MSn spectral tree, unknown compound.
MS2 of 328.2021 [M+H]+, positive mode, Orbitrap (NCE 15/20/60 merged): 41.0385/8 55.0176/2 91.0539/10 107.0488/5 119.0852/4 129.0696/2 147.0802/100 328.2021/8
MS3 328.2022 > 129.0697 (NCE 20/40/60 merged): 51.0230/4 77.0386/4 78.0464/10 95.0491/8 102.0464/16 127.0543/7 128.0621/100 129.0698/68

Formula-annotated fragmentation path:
C19H26N3O2+ -(C9H17N3O2)-> C10H9+
Deduce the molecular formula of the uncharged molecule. C19H25N3O2. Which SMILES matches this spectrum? OC1CC(Cn2cccn2)CC1NCc1ccc(OC2CC2)cc1.
